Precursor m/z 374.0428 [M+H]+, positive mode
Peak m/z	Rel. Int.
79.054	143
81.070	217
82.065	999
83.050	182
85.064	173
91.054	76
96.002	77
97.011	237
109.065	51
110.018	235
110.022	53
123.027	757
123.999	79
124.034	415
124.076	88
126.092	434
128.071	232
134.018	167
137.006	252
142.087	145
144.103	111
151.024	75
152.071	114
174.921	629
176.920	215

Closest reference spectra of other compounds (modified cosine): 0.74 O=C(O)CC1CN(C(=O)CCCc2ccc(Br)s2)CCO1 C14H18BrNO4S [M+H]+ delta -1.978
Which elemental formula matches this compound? C15H20BrNO3S
Groups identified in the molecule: carboxylic acid; amide; piperidine; thiophene; aryl bromide
Compound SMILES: O=C(O)CC1CCN(C(=O)CCCc2ccc(Br)s2)CC1
Putative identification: 2-{1-[4-(5-bromothiophen-2-yl)butanoyl]piperidin-4-yl}acetic acid
MS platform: Bruker timsTOF Pro 2
Collision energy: 60 eV
Collision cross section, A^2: 177.0
